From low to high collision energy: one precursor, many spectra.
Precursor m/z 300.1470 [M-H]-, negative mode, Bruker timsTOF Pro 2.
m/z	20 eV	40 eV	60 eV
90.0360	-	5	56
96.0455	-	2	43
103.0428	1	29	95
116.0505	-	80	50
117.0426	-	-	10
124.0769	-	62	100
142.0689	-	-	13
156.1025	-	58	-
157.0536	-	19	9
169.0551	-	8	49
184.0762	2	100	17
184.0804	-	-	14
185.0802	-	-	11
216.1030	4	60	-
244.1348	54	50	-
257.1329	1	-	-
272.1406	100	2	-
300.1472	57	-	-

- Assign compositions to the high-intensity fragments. 216.1030 C13H14NO2-, 184.0762 C12H10NO-, 156.1025 C8H14NO2-, 142.0689 C10H8N-, 124.0769 C7H10NO-, 103.0428 C7H5N-, 96.0455 C5H6NO-, 90.0360 C6H4N-
- Candidate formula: C15H19N5O2
- Enter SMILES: COCCC1(C(=O)Nc2ccc(-c3nnn[nH]3)cc2)CCC1
- Common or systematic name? 1-(2-methoxyethyl)-N-[4-(1H-1,2,3,4-tetrazol-5-yl)phenyl]cyclobutane-1-carboxamide
